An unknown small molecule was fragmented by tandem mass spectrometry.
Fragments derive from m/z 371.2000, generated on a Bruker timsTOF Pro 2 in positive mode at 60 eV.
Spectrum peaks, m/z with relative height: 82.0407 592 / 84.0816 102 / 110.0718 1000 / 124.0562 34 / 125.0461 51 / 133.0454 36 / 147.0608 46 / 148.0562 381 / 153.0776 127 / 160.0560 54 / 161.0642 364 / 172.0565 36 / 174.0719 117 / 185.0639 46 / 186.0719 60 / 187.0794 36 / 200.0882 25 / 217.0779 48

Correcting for [M+H]+, the parent compound comes out at 371.2000 - 1.0073 = 370.1927 Da.
Mass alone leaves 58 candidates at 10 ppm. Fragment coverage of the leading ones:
C16H24F2N6O2 -0.4 ppm, 91%
C17H28FN4O2P -1.8 ppm, 91%
C19H23FN6O +2.7 ppm, 97%
C16H27FN6OS -6.4 ppm, 90%
The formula C19H23FN6O best accounts for the observed fragments, at +2.7 ppm and RDBE 11.
Which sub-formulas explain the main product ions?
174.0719 C11H9FN+, loss of C8H15N5O
161.0642 C10H8FN+, loss of C9H16N5O
153.0776 C6H9N4O+, loss of C13H15FN2
148.0562 C9H7FN+, loss of C10H17N5O
110.0718 C5H8N3+, loss of C14H16FN3O
Annotated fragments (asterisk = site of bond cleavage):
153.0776 *C(=O)NCc1ncnn1CC
148.0562 *C(*)c1c[nH]c2ccc(F)cc12
110.0718 *Cc1ncnn1CC
With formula C19H23FN6O, the structure that explains the spectrum is CCn1ncnc1CNC(=O)N1CCC(c2c[nH]c3ccc(F)cc23)CC1.
